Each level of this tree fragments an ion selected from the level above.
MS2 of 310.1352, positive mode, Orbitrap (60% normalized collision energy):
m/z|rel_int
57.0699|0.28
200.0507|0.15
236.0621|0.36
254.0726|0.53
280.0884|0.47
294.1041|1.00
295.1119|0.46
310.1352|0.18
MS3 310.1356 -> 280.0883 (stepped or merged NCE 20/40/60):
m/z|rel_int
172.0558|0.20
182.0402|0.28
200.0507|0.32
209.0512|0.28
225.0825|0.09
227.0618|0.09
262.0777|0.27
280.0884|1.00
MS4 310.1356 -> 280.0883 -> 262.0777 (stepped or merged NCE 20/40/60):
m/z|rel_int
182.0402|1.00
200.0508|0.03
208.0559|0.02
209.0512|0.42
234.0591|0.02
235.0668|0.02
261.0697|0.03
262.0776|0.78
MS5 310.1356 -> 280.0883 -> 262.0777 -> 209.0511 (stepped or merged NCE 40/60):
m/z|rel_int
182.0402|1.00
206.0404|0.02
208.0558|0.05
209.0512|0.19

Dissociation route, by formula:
C18H17FN3O+ -(C2H6)-> C16H11FN3O+ -(H2O)-> C16H9FN3+ -(C3H3N)-> C13H6FN2+
{"adduct": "[M+H]+", "formula": "C18H16FN3O", "smiles": "CC(C)(C)c1nc2c3cc[nH]c(=O)c3c3cc(F)ccc3c2[nH]1", "name": "Pyridone 6"}
